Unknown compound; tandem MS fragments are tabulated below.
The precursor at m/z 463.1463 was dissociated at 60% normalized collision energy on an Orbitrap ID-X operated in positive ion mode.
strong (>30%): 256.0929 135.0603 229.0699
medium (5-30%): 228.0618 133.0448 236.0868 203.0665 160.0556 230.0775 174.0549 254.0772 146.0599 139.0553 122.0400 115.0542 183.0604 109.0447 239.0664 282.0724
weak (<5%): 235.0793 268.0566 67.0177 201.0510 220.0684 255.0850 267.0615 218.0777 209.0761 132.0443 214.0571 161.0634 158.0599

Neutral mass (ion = [M+H]+): 463.1463 - 1.0073 = 462.1390 Da.
Exam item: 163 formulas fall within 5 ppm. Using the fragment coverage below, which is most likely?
C19H28FN2O6PS +0.1 ppm, 99%
C26H20F2N2O4 -0.2 ppm, 100%
C20H28ClFN2O5S -0.3 ppm, 94%
C24H22F4N2OS +0.3 ppm, 97%
C26H20F2N2O4 explains the most fragment signal, so it is taken as the formula (-0.2 ppm, 17 rings plus double bonds).
Going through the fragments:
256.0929 C16H12F2N+, loss of C10H9NO4
236.0868 C16H11FN+, loss of C10H10FNO4
229.0699 C14H9F2N+, loss of C12H12NO4
228.0618 C14H8F2N+, loss of C12H13NO4
203.0665 C13H9F2+, loss of C13H12N2O4
Substructure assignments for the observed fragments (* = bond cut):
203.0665 *C(*)(c1ccc(F)cc1)c1ccc(F)cc1
Hence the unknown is COC(=O)C1NC(c2ccc(F)cc2)(c2ccc(F)cc2)C2C(=O)N(c3ccccc3)C(=O)C12, corresponding to C26H20F2N2O4.
